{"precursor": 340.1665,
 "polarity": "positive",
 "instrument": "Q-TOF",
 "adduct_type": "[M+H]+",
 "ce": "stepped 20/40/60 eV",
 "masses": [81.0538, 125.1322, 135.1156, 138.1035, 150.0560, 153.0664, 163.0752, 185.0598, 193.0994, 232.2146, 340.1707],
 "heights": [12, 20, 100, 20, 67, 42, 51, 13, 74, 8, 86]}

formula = C19H21N3O3
smiles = Cc1onc(C2CC2)c1C(=O)NC(C)C(=O)N1CCc2ccccc21
name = 3-cyclopropyl-N-[1-(2,3-dihydro-1H-indol-1-yl)-1-oxopropan-2-yl]-5-methyl-1,2-oxazole-4-carboxamide
